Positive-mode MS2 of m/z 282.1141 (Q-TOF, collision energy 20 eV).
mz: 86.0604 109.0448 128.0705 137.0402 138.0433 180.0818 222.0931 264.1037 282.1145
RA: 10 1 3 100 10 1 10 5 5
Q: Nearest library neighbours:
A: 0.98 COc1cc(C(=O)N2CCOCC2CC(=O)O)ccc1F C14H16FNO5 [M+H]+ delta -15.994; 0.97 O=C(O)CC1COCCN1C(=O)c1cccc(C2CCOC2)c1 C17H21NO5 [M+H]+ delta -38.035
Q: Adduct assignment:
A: [M+H]+
Q: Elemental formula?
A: C14H16FNO4
Q: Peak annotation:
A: 222.0931 C12H13FNO2+, 137.0402 C8H6FO+, 86.0604 C4H8NO+
Q: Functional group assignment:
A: carboxylic acid, amide, benzene ring, morpholine, aryl fluoride
Q: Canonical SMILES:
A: Cc1cc(C(=O)N2CCOCC2CC(=O)O)ccc1F
